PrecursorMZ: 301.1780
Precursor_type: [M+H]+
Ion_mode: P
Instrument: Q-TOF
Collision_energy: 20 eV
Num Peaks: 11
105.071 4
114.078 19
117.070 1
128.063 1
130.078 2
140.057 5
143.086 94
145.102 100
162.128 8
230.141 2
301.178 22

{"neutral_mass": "300.1699", "formula": "C15H20N6O", "groups": "urea; benzene ring", "smiles": "Cc1ccc(CC2CN(C(=O)NCc3nnn(C)n3)C2)cc1", "name": "N-[(2-methyl-2H-1,2,3,4-tetrazol-5-yl)methyl]-3-[(4-methylphenyl)methyl]azetidine-1-carboxamide"}
